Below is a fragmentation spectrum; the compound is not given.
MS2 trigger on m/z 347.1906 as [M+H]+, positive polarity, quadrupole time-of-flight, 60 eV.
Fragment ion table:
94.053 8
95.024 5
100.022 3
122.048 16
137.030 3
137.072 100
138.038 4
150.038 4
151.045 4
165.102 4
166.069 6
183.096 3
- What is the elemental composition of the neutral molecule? C18H26N4OS
- Give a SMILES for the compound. CCn1nc(C(C)C)cc1C(=O)N1CCC(c2ncc(C)s2)CC1
